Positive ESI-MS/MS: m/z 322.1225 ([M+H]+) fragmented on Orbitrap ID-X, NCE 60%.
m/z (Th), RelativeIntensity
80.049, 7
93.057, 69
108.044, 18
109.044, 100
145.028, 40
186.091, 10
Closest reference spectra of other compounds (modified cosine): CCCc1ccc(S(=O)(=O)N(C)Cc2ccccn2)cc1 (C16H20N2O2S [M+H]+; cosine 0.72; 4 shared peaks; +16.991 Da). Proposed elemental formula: C20H16FNO2. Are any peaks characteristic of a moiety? 109.044 = fluorobenzyl. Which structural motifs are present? amide; benzene ring; aryl fluoride. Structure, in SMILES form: O=C(Cc1cccc(F)c1)Nc1ccccc1Oc1ccccc1.
